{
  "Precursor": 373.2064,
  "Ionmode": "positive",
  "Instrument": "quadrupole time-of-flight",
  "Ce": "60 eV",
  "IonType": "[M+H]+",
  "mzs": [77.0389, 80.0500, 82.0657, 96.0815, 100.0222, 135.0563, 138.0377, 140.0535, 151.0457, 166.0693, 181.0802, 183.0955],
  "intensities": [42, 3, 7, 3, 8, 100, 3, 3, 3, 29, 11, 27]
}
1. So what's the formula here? C20H28N4OS
2. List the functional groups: amide; piperidine; pyrazole; thiazole
3. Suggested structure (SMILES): Cc1cnc(C2CCN(C(=O)c3cc(C4CC4)n(C(C)(C)C)n3)CC2)s1
